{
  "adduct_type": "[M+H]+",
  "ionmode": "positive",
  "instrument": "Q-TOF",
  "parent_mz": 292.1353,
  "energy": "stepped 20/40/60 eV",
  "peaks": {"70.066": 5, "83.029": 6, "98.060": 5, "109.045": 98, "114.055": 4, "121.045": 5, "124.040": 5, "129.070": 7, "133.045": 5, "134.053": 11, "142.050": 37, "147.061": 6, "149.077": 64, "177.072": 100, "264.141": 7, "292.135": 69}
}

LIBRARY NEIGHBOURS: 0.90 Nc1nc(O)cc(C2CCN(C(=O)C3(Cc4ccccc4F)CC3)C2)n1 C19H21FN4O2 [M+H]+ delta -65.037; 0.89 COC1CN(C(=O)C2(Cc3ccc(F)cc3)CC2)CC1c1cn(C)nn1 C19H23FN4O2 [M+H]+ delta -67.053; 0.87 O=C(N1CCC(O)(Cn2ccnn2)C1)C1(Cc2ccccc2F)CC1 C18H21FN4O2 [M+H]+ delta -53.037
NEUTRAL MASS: 291.1271
CANDIDATE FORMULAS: C7H20F2N5O3P (+2.9 ppm), C16H18FNO3 (+3.3 ppm), C11H19ClFN5O (+6.2 ppm); 22 CHNOPSFCl formulas within 10 ppm
FORMULA: C16H18FNO3
PRECURSOR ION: C16H19FNO3+
FRAGMENTS: 264.141 C15H19FNO2+, 177.072 C11H10FO+, 149.077 C10H10F+, 147.061 C10H8F+, 142.050 C6H8NO3+, 134.053 C9H7F+, 129.070 C10H9+, 109.045 C7H6F+
SMILES: c1cccc(F)c1CC1(C(=O)N2CCC(C(=O)O)C2)CC1
